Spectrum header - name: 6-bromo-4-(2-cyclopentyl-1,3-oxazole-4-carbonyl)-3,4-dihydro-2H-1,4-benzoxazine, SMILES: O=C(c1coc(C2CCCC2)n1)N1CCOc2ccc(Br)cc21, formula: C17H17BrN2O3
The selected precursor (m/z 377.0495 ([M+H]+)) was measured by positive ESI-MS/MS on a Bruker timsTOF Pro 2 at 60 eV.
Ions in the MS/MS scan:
Major (30-100%) | 81.070, 96.008 [C4H2NO2+], 136.076 [C8H10NO+], 164.071 [C9H10NO2+]
Moderate (5-30%) | 77.039 [C6H5+], 79.054 [C6H7+], 80.050 [C5H6N+], 91.054 [C7H7+], 106.065 [C7H8N+], 108.081 [C7H10N+]
Minor (0-5%) | 69.070 [C5H9+], 70.029 [C3H4NO+], 93.058 [C6H7N+], 108.044 [C6H6NO+]
Collision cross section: 180.7
